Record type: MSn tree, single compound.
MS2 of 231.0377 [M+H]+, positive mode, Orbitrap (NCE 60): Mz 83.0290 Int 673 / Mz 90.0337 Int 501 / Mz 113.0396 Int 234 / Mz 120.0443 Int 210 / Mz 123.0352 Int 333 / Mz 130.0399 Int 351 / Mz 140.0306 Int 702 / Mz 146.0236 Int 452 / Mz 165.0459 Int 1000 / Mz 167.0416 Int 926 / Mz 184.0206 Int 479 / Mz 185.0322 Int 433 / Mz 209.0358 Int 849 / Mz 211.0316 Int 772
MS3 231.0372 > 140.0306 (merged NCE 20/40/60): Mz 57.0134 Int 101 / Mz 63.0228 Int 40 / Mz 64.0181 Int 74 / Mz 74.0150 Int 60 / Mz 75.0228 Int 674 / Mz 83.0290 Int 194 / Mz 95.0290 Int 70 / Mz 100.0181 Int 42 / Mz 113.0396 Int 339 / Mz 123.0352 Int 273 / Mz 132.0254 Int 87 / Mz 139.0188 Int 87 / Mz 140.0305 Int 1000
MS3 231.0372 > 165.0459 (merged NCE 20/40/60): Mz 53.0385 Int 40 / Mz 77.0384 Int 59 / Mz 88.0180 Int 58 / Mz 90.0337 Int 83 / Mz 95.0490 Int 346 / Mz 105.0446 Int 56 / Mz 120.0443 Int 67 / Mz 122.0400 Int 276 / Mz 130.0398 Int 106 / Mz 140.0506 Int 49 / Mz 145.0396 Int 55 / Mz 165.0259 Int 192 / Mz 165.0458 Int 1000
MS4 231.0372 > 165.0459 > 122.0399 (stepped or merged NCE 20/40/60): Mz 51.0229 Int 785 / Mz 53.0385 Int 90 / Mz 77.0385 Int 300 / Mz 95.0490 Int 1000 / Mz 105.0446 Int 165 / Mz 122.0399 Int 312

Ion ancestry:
C9H6F3N2O2+ -(CF2O)-> C8H6FN2O+ -(CHNO)-> C7H5FN+
{"formula": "C9H5F3N2O2", "smiles": "O=C(O)c1ccc2nc(C(F)(F)F)[nH]c2c1"}
